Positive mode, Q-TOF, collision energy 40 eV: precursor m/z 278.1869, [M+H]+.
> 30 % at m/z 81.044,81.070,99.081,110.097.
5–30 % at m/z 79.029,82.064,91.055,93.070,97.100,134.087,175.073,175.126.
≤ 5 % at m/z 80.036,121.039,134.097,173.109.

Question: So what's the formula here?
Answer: C15H23N3O2
Question: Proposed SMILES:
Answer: CCCOC1(CNC(=O)c2cnccn2)CCCCC1
